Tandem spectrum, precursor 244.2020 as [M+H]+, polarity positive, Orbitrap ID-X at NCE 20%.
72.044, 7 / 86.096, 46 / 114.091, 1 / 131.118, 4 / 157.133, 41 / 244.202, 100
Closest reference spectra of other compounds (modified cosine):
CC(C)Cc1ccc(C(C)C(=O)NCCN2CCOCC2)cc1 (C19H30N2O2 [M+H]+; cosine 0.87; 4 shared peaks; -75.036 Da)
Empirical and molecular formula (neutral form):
C12H25N3O2
Which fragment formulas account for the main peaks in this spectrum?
157.133 C8H17N2O+; 131.118 C6H15N2O+; 86.096 C5H12N+; 72.044 C3H6NO+
What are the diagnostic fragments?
86.096 = leucine/isoleucine immonium
Functional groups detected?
amide, primary amine, tertiary amine, morpholine
Any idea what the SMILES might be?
CCC(C)C(N)C(=O)NCCN1CCOCC1
